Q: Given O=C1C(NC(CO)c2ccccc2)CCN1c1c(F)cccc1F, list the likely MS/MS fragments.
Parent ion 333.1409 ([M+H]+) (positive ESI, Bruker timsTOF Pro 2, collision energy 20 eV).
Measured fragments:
333.142:3 C18H19F2N2O2+,213.084:100 C10H11F2N2O+,185.089:5 C9H11F2N2+,142.047:16 C7H6F2N+,121.066:13,103.055:3
CCS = 177.7
